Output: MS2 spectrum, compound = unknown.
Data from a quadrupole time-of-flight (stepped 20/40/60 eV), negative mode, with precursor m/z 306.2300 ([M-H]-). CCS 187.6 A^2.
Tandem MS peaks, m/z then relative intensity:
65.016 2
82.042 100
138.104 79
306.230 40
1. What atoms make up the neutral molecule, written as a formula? C16H29N5O
2. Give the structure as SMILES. CCCN1CCC(NC(=O)Nc2ccnn2C(C)CC)CC1
